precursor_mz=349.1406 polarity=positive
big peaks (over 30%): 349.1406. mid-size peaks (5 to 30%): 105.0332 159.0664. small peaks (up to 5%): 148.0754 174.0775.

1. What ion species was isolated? [M+H]+
2. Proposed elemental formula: C18H16N6O2
3. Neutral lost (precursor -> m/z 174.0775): C10H9NO2
4. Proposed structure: CC(NC(=O)c1ccccc1)c1nc(-c2ccc3c(c2)nnn3C)no1
5. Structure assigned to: N-{1-[3-(1-methyl-1H-1,2,3-benzotriazol-5-yl)-1,2,4-oxadiazol-5-yl]ethyl}benzamide
6. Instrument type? Orbitrap ID-X
7. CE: NCE 20%
